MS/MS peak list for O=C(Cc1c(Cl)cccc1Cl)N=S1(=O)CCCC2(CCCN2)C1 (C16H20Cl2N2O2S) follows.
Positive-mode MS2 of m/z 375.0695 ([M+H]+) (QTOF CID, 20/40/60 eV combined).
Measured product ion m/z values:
79.055 ... 4 C6H7+
80.050 ... 4 C5H6N+
82.065 ... 3 C5H8N+
94.066 ... 5 C6H8N+
96.081 ... 23 C6H10N+
108.081 ... 5 C7H10N+
109.089 ... 3 C7H11N+
110.097 ... 100 C7H12N+
122.097 ... 45 C8H12N+
142.069 ... 22 C7H12NS+
172.079 ... 75 C8H14NOS+
375.070 ... 8 C16H21Cl2N2O2S+
